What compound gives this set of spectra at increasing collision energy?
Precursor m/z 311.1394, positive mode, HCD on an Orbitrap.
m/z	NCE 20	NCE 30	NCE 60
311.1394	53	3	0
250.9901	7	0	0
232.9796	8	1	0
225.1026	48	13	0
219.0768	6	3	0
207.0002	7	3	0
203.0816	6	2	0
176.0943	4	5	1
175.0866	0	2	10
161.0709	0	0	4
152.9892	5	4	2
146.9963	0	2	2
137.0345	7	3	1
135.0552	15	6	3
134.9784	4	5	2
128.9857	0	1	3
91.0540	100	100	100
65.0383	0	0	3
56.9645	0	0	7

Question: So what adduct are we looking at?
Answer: [M+H]+
Question: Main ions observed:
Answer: 225.1026 C14H13N2O+, 175.0866 C10H11N2O+, 91.0540 C7H7+
Question: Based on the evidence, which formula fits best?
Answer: C18H18N2O3
Question: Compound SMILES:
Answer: c1ccc(OCc2ccccc2)c2nc(C)c(CCO)c(=O)n12
